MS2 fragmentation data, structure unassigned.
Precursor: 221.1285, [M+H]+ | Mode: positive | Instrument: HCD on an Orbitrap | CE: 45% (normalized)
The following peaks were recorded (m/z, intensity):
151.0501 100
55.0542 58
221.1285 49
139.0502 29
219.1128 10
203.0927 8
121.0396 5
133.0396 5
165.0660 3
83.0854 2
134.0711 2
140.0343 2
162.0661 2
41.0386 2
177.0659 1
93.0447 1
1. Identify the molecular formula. C12H16N2O2
2. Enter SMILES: c1(C(=O)O)ccc(N2CCCCCC2)nc1
